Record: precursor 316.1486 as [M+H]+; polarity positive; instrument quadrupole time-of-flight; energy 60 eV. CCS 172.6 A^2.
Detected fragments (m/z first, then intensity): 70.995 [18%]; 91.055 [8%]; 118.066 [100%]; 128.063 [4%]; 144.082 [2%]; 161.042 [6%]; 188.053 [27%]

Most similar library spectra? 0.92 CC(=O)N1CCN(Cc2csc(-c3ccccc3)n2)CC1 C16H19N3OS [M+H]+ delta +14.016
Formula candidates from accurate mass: C17H21N3OS (+2.5 ppm), C15H23FNO3P (+4.3 ppm), C11H23F2N3O3S (-4.7 ppm), C9H17F4N7O (-5.5 ppm); 35 CHNOPSFCl formulas within 10 ppm
Deduce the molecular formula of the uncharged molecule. C17H21N3OS
Annotated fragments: 188.053 C11H10NS+; 91.055 C7H7+
Candidate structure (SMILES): C1CNC(=O)C(C)N(Cc2csc(-c3ccc(C)cc3)n2)C1
